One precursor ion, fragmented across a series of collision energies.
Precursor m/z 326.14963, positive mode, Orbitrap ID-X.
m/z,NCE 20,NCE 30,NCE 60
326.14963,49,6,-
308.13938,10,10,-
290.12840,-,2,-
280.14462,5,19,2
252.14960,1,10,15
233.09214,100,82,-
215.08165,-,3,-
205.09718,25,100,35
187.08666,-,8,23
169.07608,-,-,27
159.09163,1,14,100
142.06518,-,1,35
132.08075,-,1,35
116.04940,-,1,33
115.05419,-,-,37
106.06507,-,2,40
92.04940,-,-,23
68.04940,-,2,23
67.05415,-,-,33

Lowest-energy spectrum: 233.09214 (C12H13N2O3+) on top. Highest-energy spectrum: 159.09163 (C10H11N2+) on top.
1. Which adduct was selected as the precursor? [M+H]+
2. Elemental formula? C18H19N3O3
3. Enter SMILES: O=C(O)c1cccc(N2CCCC(C(=O)Nc3ccccc3)C2)n1
4. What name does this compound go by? 6-[3-(phenylcarbamoyl)piperidin-1-yl]pyridine-2-carboxylic acid
